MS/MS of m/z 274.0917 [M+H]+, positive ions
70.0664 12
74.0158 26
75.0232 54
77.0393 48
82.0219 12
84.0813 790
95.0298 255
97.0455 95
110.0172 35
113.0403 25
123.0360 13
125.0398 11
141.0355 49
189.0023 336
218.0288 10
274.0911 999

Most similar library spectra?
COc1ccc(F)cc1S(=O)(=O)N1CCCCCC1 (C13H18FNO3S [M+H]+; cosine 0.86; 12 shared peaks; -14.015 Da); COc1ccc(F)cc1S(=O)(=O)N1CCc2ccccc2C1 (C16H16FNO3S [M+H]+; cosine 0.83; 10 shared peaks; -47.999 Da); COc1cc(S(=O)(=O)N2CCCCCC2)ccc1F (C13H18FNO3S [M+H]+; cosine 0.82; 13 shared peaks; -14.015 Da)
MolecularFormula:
C12H16FNO3S
Peak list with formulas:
189.0023 C7H6FO3S+; 110.0172 C6H3FO+; 97.0455 C6H6F+; 95.0298 C6H4F+; 84.0813 C5H10N+; 75.0232 C6H3+
What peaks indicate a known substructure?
84.0813 = tetrahydropyridinium (piperidine type)
Structure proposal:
COc1ccc(F)cc1S(=O)(=O)N1CCCCC1
Which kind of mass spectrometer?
Bruker timsTOF Pro 2
Which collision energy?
stepped 20/40/60 eV
Collision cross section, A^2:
151.6
